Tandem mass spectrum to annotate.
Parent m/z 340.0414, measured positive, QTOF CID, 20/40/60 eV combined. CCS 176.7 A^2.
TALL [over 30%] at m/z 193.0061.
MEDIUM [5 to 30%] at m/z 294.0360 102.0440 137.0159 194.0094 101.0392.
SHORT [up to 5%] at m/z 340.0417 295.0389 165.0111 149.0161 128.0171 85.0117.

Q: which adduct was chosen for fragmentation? [M+H]+. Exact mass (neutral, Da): 339.0332. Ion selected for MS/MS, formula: C15H15ClNO4S+. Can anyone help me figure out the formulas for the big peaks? 294.0360 C14H13ClNO2S+, 193.0061 C10H6ClO2+, 137.0159 C8H6Cl+. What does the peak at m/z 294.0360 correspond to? C14H13ClNO2S+. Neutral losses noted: CH2O2 (formic acid (or H2O + CO)) to 294.0360. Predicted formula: C15H14ClNO4S. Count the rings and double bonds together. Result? 9. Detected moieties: carboxylic acid; amide; thioether; benzene ring; furan; aryl chloride. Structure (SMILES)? Cc1c(C(=O)NC2(C(=O)O)CCSC2)oc2ccc(Cl)cc12.
